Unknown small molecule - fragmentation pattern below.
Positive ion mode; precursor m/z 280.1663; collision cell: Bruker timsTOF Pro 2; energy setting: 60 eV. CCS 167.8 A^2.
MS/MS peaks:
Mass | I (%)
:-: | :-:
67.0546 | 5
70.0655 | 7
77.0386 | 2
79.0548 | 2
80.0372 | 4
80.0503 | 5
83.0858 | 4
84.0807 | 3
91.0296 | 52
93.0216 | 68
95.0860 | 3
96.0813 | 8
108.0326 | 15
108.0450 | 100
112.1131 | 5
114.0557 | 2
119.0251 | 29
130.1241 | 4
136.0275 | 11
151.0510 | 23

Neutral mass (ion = [M+H]+): 280.1663 - 1.0073 = 279.1590 Da.
With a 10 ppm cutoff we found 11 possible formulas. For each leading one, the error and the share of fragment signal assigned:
C14H21N3O3 +2.6 ppm, 100%
C9H22ClN7O +5.7 ppm, 44%
C8H22N7O2P +6.3 ppm, 41%
Formula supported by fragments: C14H21N3O3, +2.6 ppm, RDBE 6.
Proposed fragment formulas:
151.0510 C7H7N2O2+, loss of C7H15NO
136.0275 C6H4N2O2+, loss of C8H18NO
119.0251 C6H3N2O+, loss of C8H19NO2
108.0450 C6H6NO+, loss of C8H16N2O2
108.0326 C5H4N2O+, loss of C9H18NO2
93.0216 C5H3NO+, loss of C9H19N2O2
91.0296 C5H3N2+, loss of C9H19NO3
We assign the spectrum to 4-(hydroxymethyl)-N-(6-methoxypyridin-2-yl)-4-methylpiperidine-1-carboxamide, formula C14H21N3O3, SMILES C(=O)(Nc1cccc(OC)n1)N1CCC(C)(CO)CC1.
